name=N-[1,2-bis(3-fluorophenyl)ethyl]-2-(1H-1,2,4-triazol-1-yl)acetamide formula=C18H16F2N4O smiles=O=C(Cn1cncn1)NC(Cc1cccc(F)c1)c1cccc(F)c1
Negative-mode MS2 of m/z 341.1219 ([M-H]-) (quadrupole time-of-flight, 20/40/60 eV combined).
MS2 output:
strong (>30%): 68.026 [C2H2N3-] 232.077 [C16H10NO-] 341.123 [C18H15F2N4O-]
medium (5-30%): 109.046 [C7H6F-] 218.073 [C11H9FN3O-] 258.073 [C15H10F2NO-]
weak (<5%): 125.047 [C4H5N4O-]
CCS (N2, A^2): 179.2
